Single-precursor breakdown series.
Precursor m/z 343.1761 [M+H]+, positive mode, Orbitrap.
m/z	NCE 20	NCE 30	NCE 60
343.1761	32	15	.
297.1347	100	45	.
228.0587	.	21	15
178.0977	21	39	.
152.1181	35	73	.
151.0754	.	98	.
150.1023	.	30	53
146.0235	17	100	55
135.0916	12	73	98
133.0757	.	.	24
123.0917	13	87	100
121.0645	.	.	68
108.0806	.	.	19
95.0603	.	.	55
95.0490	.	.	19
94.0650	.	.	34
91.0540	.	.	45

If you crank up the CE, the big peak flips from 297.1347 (C16H17N4O2+) to 123.0917 (C7H11N2+).
Annotate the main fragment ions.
297.1347 C16H17N4O2+, 178.0977 C9H12N3O+, 152.1181 C8H14N3+, 151.0754 C9H11O2+, 150.1023 C8H12N3+, 146.0235 C8H4NO2+, 135.0916 C8H11N2+, 133.0757 C8H9N2+
State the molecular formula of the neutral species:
C18H22N4O3
Putative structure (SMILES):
c1(NC(=O)N2CCC(c3cnn(C)c3)C2)ccc(C(=O)OCC)cc1
